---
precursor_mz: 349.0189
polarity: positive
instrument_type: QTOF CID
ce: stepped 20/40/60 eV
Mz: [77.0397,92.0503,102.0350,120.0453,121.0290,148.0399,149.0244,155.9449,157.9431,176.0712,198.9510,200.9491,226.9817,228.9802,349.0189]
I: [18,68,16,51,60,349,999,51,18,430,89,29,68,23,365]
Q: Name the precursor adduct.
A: [M+H]+
Q: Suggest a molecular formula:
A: C15H13BrN2O3
Q: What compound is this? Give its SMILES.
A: CCN(C(=O)c1cccc2c1OCO2)c1ccc(Br)cn1
Q: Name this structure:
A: N-(5-bromopyridin-2-yl)-N-ethyl-1,3-dioxaindane-4-carboxamide
